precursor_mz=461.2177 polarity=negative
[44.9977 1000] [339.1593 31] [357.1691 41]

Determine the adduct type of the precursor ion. [M+HCOO]-. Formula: C24H32O6. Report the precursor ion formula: C25H33O8-. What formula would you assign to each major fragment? 357.1691 C21H25O5-, 339.1593 C21H23O4-. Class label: Lipids and lipid-like molecules > Steroids and steroid derivatives > Hydroxysteroids. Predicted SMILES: CC1(C)OC2CC3C4CCC5=CC(=O)C=CC5(C)C4C(O)CC3(C)C2(C(=O)CO)O1. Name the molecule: Desonide. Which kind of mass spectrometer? Orbitrap ID-X. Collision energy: NCE 30.
